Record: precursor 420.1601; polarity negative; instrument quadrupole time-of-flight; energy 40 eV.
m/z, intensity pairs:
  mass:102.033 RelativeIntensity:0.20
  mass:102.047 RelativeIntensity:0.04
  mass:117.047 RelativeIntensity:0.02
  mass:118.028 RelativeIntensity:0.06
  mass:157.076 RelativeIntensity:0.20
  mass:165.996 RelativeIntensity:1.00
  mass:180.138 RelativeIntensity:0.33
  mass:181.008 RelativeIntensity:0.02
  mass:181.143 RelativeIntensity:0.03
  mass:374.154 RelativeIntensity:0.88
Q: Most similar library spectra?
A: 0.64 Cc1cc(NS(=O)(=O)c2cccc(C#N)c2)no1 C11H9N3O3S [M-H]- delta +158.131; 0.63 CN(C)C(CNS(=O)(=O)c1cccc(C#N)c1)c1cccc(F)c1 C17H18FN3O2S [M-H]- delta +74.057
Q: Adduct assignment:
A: [M+HCOO]-
Q: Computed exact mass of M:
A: 375.1617
Q: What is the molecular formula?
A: C19H25N3O3S
Q: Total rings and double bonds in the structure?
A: 9
Q: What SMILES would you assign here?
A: N#Cc1ccccc1S(=O)(=O)N1CCCC(C(=O)NC2CCCCC2)C1
